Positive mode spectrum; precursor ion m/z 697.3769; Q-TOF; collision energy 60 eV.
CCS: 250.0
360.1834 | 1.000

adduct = [2M+Na]+
formula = C16H27N5OS
precursor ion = C32H54N10NaO2S2+
fragments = 360.1834 C16H27N5NaOS+
